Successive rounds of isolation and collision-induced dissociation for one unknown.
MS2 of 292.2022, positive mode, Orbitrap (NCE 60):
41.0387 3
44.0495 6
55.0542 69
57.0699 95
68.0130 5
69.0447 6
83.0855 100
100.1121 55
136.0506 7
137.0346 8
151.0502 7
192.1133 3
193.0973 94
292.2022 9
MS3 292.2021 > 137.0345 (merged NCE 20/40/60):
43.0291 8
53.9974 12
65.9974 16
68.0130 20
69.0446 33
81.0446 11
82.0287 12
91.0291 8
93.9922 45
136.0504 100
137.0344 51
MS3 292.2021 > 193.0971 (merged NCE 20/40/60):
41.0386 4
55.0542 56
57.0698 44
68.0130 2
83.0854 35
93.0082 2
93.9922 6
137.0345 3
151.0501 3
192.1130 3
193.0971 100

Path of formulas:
C16H26N3O2+ -(C10H21N)-> C6H5N2O2+
C16H26N3O2+ -(C6H13N)-> C10H13N2O2+
Which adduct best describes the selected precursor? [M+H]+. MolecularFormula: C16H25N3O2. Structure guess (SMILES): CC(C)(C)C1COC(C(C#N)C2=NC(C(C)(C)C)CO2)=N1. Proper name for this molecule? 2,2-Bis((S)-4-(tert-butyl)-4,5-dihydrooxazol-2-yl)acetonitrile.
